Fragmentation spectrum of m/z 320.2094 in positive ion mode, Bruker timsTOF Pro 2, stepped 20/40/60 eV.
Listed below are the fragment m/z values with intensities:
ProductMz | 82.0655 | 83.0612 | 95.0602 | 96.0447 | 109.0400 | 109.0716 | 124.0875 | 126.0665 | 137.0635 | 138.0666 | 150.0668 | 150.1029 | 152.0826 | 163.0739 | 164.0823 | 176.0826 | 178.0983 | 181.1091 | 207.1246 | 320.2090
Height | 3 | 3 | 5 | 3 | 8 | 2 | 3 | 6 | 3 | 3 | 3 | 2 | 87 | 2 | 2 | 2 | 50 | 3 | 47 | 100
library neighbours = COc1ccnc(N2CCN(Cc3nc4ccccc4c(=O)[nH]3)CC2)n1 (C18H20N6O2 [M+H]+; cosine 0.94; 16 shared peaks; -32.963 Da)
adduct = [M+H]+
neutral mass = 319.2008
candidate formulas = C13H26FN5O3 (+0.5 ppm), C16H25N5O2 (+4.1 ppm), C16H33NOS2 (+5.5 ppm), C13H29N5O2S (-6.5 ppm), C11H25F4N5O (+8.1 ppm); 12 CHNOPSFCl formulas within 10 ppm
formula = C16H25N5O2
fragments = 207.1246 C10H15N4O+; 178.0983 C9H12N3O+; 152.0826 C7H10N3O+; 126.0665 C5H8N3O+; 109.0400 C5H5N2O+
name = N-(cyclobutylmethyl)-2-[4-(4-methoxypyrimidin-2-yl)piperazin-1-yl]acetamide
smiles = COc1ccnc(N2CCN(CC(=O)NCC3CCC3)CC2)n1
